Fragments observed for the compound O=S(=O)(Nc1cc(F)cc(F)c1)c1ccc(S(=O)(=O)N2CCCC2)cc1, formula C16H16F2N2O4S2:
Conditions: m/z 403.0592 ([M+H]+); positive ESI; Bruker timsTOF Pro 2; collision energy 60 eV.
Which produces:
70.066:1.000 / 73.008:0.036 / 74.016:0.088 / 75.024:0.485 / 76.031:0.273 / 106.062:0.022 / 119.073:0.023 / 138.986:0.043 / 139.993:0.166 / 147.105:0.055 / 157.045:0.080 / 175.018:0.021 / 177.051:0.056 / 184.058:0.038 / 185.064:0.029 / 190.042:0.029 / 202.048:0.064 / 203.054:0.523 / 211.067:0.023 / 222.018:0.026
